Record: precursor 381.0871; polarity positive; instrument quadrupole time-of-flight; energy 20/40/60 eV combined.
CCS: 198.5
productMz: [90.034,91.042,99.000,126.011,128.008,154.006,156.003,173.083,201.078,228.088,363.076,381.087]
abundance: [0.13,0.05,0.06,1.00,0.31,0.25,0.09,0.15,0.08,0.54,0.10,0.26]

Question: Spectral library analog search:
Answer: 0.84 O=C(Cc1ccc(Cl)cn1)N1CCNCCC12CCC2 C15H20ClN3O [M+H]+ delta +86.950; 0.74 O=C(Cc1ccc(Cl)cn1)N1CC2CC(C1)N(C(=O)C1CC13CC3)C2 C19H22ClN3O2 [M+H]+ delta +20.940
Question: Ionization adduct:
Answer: [M+H]+
Question: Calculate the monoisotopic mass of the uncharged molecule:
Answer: 380.0789
Question: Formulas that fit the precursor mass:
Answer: C18H13ClN6O2 (+2.6 ppm), C12H15ClF2N6O4 (-3.5 ppm), C17H23Cl2FO2S (+4.8 ppm), C8H19ClF2N8OS2 (+4.8 ppm); 179 CHNOPSFCl formulas within 10 ppm
Question: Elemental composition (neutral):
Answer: C18H13ClN6O2
Question: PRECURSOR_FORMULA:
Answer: C18H14ClN6O2+
Question: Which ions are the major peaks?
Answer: 228.088 C11H10N5O+, 154.006 C7H5ClNO+, 126.011 C6H5ClN+
Question: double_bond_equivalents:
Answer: 15
Question: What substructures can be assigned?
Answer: amide, benzene ring, pyridine, pyrazole, pyrimidine, aryl chloride
Question: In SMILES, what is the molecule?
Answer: O=C(Cc1ccc(Cl)cn1)Nc1ccc(-n2ncc3c(=O)[nH]cnc32)cc1
Question: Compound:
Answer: 2-(5-chloropyridin-2-yl)-N-(4-{4-oxo-1H,4H,5H-pyrazolo[3,4-d]pyrimidin-1-yl}phenyl)acetamide
